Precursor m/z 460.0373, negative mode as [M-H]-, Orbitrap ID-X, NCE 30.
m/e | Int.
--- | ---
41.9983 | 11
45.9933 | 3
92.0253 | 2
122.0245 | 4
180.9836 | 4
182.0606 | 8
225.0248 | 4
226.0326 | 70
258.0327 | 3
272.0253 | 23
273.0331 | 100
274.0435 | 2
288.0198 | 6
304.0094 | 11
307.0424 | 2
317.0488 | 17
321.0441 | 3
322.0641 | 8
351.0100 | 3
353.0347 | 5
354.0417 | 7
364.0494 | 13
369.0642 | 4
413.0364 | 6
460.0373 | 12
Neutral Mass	461.0464
Candidate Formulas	C12H11F4N5O10 (+0.8 ppm), C18H15N5O6S2 (-3.9 ppm), C23H8N7O3P (+4.2 ppm), C19H13FN3O8P (+4.7 ppm); 195 CHNOPSFCl formulas within 5 ppm
Formula	C18H15N5O6S2
Class	Benzenesulfonamides
Smiles	COc1nccnc1NS(=O)(=O)c1ccc(NC(=O)C=Cc2ccc([N+](=O)[O-])s2)cc1
Name	Necrosulfonamide
